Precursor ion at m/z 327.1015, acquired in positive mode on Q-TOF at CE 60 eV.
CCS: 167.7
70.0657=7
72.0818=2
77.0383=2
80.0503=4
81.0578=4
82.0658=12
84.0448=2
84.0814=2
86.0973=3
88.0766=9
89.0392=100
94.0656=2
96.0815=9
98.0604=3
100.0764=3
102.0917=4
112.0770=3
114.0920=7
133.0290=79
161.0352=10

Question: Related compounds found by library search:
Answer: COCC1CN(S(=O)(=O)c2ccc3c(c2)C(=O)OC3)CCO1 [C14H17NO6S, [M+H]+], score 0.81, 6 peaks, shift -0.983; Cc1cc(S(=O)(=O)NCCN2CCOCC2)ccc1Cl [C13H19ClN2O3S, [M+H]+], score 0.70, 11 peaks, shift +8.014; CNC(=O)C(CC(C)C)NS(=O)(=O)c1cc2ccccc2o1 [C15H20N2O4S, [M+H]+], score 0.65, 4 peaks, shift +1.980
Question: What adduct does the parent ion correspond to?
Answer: [M+H]+
Question: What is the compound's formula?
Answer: C14H18N2O5S
Question: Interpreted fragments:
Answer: 133.0290 C8H5O2+, 114.0920 C6H12NO+, 96.0815 C6H10N+, 89.0392 C7H5+, 88.0766 C4H10NO+, 82.0658 C5H8N+, 80.0503 C5H6N+, 70.0657 C4H8N+
Question: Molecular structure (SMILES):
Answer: C1(=O)OCc2ccc(S(=O)(=O)NCC3CN(C)CCO3)cc21
Question: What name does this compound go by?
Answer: N-[(4-methylmorpholin-2-yl)methyl]-3-oxo-1,3-dihydro-2-benzofuran-5-sulfonamide
